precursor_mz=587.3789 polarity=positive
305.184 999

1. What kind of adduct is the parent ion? [2M+Na]+
2. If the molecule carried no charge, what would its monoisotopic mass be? 282.1943
3. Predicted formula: C15H26N2O3
4. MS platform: Bruker timsTOF Pro 2
5. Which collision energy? stepped 20/40/60 eV
6. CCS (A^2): 240.5
